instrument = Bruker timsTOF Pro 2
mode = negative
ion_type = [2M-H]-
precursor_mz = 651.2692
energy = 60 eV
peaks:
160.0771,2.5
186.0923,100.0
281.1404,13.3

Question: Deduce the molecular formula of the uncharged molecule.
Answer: C17H18N4O3
Question: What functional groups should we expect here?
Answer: carboxylic acid; amide; benzene ring
Question: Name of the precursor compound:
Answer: 7-(2,3-dihydro-1H-indene-4-carbonyl)-3-methyl-5H,6H,7H,8H-[1,2,4]triazolo[4,3-a]pyrazine-6-carboxylic acid
Question: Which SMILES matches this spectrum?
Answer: Cc1nnc2n1CC(C(=O)O)N(C(=O)c1cccc3c1CCC3)C2
